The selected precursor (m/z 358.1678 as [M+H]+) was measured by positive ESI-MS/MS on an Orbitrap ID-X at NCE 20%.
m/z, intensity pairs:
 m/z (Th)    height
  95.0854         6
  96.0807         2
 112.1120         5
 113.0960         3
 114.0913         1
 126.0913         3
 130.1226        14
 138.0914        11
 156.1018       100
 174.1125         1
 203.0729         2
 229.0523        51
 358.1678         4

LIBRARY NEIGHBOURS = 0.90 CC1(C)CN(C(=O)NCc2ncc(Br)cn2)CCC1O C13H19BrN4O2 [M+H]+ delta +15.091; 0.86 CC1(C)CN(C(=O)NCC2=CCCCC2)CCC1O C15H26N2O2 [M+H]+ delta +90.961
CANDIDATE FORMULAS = C18H20FN5O2 (+1.2 ppm), C17H27NO5S (-1.3 ppm), C21H19N5O (+4.4 ppm), C17H24FNO6 (+4.9 ppm); 25 CHNOPSFCl formulas within 5 ppm
FORMULA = C18H20FN5O2
PRECURSOR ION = C18H21FN5O2+
FRAGMENTS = 229.0523 C11H6FN4O+, 156.1018 C8H14NO2+, 138.0914 C8H12NO+, 130.1226 C7H16NO+, 95.0854 C7H11+
RDBE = 11
GROUPS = alcohol, nitrile, urea, benzene ring, piperidine, pyrazole, aryl fluoride
SMILES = N#Cc1c(F)cccc1-n1ccc(NC(=O)N2CCC(CCO)CC2)n1
